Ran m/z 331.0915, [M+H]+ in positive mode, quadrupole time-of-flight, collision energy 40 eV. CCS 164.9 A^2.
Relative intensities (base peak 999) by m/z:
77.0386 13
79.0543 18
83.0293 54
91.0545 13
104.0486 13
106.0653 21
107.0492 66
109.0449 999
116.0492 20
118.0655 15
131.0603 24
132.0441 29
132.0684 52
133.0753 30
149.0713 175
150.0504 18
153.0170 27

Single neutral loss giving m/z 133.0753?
C9H7FO2S
What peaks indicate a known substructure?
109.0449 = fluorobenzyl
What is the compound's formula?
C17H15FN2O2S
What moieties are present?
benzene ring; aryl fluoride
Molecular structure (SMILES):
Cc1ccccc1-c1noc(CS(=O)Cc2cccc(F)c2)n1
